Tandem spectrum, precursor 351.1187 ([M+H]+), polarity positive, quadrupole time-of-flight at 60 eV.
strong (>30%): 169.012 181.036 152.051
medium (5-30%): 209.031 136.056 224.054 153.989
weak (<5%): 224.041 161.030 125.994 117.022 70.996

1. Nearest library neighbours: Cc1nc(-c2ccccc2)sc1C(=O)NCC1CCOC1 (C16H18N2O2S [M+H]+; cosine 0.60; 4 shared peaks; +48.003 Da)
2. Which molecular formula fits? C17H19FN2O3S
3. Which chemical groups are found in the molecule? amide, alcohol, methoxy, benzene ring, thiazole, aryl fluoride
4. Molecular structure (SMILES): C(=O)(NCC(O)C1CC1)c1sc(-c2ccc(OC)cc2F)nc1C
